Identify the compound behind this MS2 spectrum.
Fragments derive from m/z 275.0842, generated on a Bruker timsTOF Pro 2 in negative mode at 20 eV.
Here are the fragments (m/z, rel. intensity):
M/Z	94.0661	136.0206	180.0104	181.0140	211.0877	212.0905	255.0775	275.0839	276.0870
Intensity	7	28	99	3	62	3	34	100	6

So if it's [M-H]-, the molecule itself is 275.0842 + 1.0073 = 276.0915 Da.
formula_candidates=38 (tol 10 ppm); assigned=C14H13FN2O3; error=+1.7 ppm; rdbe=9
Breaking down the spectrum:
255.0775 C14H11N2O3-, loss of hydrogen fluoride (FH)
211.0877 C13H11N2O-, loss of CHFO2
180.0104 C8H3FNO3-, loss of C6H9N
136.0206 C7H3FNO-, loss of C7H9NO2
94.0661 C6H8N-, loss of C8H4FNO3
Fragment-to-structure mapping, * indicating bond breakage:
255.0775 *c1cc(C(=O)O)ccc1NC(=O)C1(C#N)CCCC1
211.0877 *c1ccc(NC(=O)C2(C#N)CCCC2)c(*)c1
180.0104 *C(=O)Nc1ccc(C(=O)O)cc1F
94.0661 *C1(C#N)CCCC1
The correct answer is 4-(1-cyanocyclopentaneamido)-3-fluorobenzoic acid, C14H13FN2O3, SMILES N#CC1(C(=O)Nc2ccc(C(=O)O)cc2F)CCCC1.
